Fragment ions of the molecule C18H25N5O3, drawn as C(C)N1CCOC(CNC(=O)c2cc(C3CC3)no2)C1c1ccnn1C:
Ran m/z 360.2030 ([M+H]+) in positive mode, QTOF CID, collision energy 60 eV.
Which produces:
LARGE (> 30 %): 125.071 [C6H9N2O+]	126.092 [C7H12NO+] | MEDIUM (5–30 %): 72.081 [C4H10N+]	80.050 [C5H6N+]	95.060 [C5H7N2+]	96.068 [C5H8N2+]	98.060 [C5H8NO+]	100.076 [C5H10NO+]	108.045 [C6H6NO+]	109.076 [C6H9N2+]	121.076 [C7H9N2+]	136.040 [C7H6NO2+]
Collision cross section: 192.3
